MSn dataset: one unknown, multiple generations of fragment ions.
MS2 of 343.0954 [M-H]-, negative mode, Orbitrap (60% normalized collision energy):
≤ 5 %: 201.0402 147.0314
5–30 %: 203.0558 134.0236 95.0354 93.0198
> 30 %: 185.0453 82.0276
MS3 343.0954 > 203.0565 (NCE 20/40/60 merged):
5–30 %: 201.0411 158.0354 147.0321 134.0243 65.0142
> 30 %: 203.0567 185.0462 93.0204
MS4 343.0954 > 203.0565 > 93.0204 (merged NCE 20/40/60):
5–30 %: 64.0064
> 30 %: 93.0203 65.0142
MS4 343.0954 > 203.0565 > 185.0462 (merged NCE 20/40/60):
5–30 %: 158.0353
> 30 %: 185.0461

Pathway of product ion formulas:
C17H16ClN4O2- -(C8H9Cl)-> C9H7N4O2- -(H2O)-> C9H5N4O-
1. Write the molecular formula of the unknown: C17H17ClN4O2
2. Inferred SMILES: COc1cccc(CNc2ncn[nH]2)c1OCc1ccc(Cl)cc1
